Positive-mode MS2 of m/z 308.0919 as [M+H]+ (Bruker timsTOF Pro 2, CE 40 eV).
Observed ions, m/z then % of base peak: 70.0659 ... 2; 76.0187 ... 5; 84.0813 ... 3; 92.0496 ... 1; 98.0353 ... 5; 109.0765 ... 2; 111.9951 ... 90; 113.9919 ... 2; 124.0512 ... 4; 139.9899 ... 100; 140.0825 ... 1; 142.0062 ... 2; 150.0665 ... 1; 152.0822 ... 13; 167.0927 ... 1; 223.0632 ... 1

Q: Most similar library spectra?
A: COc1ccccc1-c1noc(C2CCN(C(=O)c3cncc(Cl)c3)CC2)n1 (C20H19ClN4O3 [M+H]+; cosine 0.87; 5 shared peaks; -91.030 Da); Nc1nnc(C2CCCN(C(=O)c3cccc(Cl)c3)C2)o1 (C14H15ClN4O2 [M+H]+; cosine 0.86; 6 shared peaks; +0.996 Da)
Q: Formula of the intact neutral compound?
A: C13H14ClN5O2
Q: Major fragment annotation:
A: 152.0822 C7H10N3O+, 139.9899 C6H3ClNO+, 111.9951 C5H3ClN+
Q: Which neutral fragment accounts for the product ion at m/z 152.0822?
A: C6H5ClN2O
Q: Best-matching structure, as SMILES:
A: O=C(c1cncc(Cl)c1)N1CCCCC1c1nc(=O)[nH][nH]1
